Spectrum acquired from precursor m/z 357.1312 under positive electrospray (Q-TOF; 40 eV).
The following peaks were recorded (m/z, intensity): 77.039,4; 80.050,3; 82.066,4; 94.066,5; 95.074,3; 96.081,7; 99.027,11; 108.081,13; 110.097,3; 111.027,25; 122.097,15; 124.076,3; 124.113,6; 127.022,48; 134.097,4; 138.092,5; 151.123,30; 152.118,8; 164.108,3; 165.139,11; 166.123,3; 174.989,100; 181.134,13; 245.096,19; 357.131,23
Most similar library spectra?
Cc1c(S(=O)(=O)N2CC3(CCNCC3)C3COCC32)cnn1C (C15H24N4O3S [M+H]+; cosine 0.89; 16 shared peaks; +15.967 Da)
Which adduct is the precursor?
[M+H]+
Which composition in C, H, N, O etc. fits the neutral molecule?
C16H24N2O3S2
Note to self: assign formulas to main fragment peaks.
245.096 C10H17N2O3S+, 181.134 C10H17N2O+, 174.989 C6H7O2S2+, 151.123 C9H15N2+, 122.097 C8H12N+, 111.027 C6H7S+, 108.081 C7H10N+, 99.027 C5H7S+
Molecular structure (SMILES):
c1c(C)sc(S(=O)(=O)N2CC3(CCNCC3)C3COCC32)c1C
